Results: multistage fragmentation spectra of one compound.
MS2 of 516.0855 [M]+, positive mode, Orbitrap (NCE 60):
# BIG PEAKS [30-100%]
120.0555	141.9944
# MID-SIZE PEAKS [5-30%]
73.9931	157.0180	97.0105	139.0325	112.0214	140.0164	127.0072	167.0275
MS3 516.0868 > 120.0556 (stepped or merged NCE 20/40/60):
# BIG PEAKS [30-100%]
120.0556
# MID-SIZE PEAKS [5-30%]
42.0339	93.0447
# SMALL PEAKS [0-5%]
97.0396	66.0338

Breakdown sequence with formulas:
C19H18N9O5S2+ -(C13H12N6O5S2)-> C6H6N3+
Formula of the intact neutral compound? C19H18N9O5S2+. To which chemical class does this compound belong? Organoheterocyclic compounds > Lactams > Beta lactams. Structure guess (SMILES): CON=C(C(=O)NC1C(=O)N2C(C(=O)O)=C(C[n+]3ccn4ncccc43)CSC12)c1nsc(N)n1. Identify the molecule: Cefozopran.
